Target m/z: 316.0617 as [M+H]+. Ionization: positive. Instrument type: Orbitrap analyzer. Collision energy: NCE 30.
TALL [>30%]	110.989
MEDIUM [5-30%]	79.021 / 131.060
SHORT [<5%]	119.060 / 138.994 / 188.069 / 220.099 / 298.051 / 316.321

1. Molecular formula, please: C14H12F3NO2S
2. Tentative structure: O=C(NCC(O)(c1ccccc1)C(F)(F)F)c1ccsc1
